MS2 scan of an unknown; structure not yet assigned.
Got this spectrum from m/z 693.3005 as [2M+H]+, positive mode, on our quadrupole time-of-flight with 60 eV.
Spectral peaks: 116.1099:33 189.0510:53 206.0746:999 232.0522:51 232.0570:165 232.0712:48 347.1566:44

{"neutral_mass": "346.1463", "fragments": "206.0746 C10H12N3S+", "formula": "C17H22N4O2S", "rdbe": "9", "smiles": "Cc1cc(C)cc(-c2nnc(NC(=O)NCC3CCC(O)C3)s2)c1", "name": "3-[5-(3,5-dimethylphenyl)-1,3,4-thiadiazol-2-yl]-1-[(3-hydroxycyclopentyl)methyl]urea"}
